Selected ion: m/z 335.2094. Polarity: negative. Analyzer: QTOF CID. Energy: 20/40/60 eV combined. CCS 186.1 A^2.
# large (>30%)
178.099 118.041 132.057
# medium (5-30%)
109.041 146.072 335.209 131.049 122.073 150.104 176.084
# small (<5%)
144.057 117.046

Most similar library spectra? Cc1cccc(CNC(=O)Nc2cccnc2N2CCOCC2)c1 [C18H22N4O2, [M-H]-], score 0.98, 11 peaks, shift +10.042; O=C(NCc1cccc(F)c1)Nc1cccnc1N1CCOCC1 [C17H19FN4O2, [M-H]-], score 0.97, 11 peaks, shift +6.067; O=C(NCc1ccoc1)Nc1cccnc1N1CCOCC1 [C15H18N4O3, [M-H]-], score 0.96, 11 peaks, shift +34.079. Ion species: [M-H]-. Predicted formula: C17H28N4O3. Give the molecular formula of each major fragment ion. 178.099 C9H12N3O-, 146.072 C8H8N3-, 132.057 C7H6N3-, 118.041 C6H4N3-, 109.041 C5H5N2O-. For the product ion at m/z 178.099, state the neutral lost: C8H15NO2. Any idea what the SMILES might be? CCOCC(NC(=O)Nc1cccnc1N1CCOCC1)C(C)C.
